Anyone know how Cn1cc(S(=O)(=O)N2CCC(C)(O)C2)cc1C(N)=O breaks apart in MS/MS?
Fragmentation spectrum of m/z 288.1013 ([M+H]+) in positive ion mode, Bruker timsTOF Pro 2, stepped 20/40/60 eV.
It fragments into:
-----
78.0335|189 (C5H4N+)
82.0651|39 (C5H8N+)
84.0820|25 (C5H10N+)
96.0446|29
123.0547|61 (C6H7N2O+)
139.0509|738
187.0178|999 (C6H7N2O3S+)
189.0142|54
270.0910|252 (C11H16N3O3S+)
-----
CCS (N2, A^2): 164.3
